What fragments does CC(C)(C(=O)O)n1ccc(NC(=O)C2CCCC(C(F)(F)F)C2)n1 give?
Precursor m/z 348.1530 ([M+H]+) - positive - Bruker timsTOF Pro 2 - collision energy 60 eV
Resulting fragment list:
strong (>30%): 84.056 [C3H6N3+] 94.040 [C4H4N3+] 111.061 124.088 131.067 [C7H9F2+]
medium (5-30%): 91.055 [C7H7+] 109.045 [C7H6F+] 134.072 244.106 [C11H13F3N3+]
weak (<5%): 85.045 [C5H6F+] 95.030 96.056 [C4H6N3+] 103.036 [C5H5F2+] 151.074 [C7H10F3+] 174.103 284.138 [C14H17F3N3+]
CCS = 183.1
